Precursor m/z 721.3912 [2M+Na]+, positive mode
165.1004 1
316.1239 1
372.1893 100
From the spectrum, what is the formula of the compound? C18H27N3O4
Assign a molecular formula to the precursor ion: C36H54N6NaO8+
What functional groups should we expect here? amide; tertiary amine; benzene ring
Tentative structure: CC(C(=O)Nc1ccc2c(c1)OCCO2)N(C)CC(=O)NC(C)(C)C
Instrument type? Bruker timsTOF Pro 2
Which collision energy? 60 eV
Collision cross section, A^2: 271.0
